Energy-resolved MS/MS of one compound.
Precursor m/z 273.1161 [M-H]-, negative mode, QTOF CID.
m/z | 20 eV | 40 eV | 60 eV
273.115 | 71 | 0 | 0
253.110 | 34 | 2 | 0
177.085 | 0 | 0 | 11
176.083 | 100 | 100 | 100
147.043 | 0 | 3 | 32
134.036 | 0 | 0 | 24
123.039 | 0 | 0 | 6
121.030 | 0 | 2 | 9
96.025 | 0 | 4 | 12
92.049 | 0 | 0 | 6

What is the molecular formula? C14H15FN4O. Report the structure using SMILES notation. O=C(Nc1cc(C2CCCC2)[nH]n1)c1ncccc1F.
